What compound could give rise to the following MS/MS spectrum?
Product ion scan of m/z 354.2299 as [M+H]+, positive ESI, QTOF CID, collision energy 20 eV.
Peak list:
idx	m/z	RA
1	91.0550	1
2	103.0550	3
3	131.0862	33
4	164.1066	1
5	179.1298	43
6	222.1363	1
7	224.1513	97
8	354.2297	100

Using [M+H]+, the arithmetic 354.2299 - 1.0073 gives 353.2226 Da for M.
Of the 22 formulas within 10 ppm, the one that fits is C20H27N5O (+3.0 ppm, RDBE 10).
Peak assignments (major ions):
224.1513 C10H18N5O+, loss of C10H10
179.1298 C9H15N4+, loss of C11H13NO
131.0862 C10H11+, loss of C10H17N5O
Assign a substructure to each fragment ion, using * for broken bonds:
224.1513 *NC(=O)CN1CCN(c2cc(C)[nH]n2)CC1
179.1298 *CN1CCN(c2cc(C)[nH]n2)CC1
131.0862 *C1(c2ccccc2)CCC1
The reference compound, c1(N2CCN(CC(=O)NC3(c4ccccc4)CCC3)CC2)cc(C)[nH]n1, has the formula C20H27N5O.
